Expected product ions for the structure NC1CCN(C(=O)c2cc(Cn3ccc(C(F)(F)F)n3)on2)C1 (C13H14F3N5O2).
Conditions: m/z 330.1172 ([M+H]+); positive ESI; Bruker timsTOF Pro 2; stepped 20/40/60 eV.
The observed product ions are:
m/z | Rel. Int. (%) | Annotation
80.014 | 5 | 
85.040 | 5 | C3H5N2O+
113.072 | 5 | C5H9N2O+
149.033 | 13 | C5H4F3N2+
180.037 | 3 | C8H4F2N3+
186.041 | 3 | 
200.044 | 5 | C8H5F3N3+
216.039 | 8 | C8H5F3N3O+
244.033 | 30 | C9H5F3N3O2+
262.044 | 4 | C12H6F2N3O2+
270.098 | 4 | C13H12N5O2+
284.076 | 2 | C11H9F3N5O+
290.105 | 3 | C13H13FN5O2+
313.092 | 23 | C13H12F3N4O2+
330.118 | 100 | C13H15F3N5O2+
Ion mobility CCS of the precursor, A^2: 171.6
